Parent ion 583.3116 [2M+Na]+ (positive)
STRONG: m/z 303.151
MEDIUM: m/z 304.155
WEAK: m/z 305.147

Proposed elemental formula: C15H24N2OS
Instrument: Bruker timsTOF Pro 2
Collision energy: 20 eV
Collision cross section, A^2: 238.4
